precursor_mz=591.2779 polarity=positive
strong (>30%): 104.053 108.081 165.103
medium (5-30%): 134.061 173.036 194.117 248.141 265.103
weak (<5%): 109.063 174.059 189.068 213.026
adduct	[2M+H]+
neutral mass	295.1354
formula	C14H21N3O2S
precursor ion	C28H43N6O4S2+
fragments	165.103 C9H13N2O+, 108.081 C7H10N+, 104.053 C4H10NS+
smiles	CNC(=O)c1ccc(C)c(NC(=O)C(N)CCSC)c1
instrument	Bruker timsTOF Pro 2
collision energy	60 eV
ccs	235.6
